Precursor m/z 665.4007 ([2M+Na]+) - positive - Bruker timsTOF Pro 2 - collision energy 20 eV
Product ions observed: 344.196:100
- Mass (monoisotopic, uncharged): 321.2052
- Empirical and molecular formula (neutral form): C17H27N3O3
